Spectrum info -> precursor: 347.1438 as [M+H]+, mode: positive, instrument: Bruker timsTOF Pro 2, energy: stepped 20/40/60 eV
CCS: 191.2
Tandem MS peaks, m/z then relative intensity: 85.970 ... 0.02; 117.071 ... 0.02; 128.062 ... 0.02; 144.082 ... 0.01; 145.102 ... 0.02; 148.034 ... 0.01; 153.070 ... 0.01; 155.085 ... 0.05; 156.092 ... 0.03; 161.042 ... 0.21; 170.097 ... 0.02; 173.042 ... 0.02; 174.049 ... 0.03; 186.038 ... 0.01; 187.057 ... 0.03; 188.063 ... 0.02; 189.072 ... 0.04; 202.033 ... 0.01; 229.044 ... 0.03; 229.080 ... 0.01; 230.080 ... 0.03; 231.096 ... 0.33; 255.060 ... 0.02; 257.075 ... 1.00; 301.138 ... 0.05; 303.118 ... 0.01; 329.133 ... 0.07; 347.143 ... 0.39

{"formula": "C18H22N2O3S", "smiles": "Cc1sc(NC(=O)C(C)(O)C(C)O)nc1-c1ccc2c(c1)CCC2"}
